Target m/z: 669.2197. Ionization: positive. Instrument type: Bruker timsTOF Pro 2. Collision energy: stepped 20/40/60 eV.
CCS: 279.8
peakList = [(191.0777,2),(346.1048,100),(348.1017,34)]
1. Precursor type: [2M+Na]+
2. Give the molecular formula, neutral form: C14H18ClN5O2
